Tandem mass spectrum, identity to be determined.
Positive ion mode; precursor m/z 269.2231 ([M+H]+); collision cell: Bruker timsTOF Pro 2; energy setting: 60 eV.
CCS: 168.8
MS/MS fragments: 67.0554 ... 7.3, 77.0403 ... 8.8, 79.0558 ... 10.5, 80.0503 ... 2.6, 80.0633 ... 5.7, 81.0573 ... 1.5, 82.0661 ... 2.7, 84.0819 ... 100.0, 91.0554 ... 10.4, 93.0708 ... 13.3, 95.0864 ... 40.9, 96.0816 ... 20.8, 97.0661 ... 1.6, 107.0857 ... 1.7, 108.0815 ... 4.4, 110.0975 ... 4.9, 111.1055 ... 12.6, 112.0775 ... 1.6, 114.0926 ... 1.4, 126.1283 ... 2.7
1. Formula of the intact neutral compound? C15H28N2O2
2. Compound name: N-(3-methoxy-2,2,3-trimethylcyclobutyl)-N-methylpiperidine-3-carboxamide
3. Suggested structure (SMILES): COC1(C)CC(N(C)C(=O)C2CCCNC2)C1(C)C
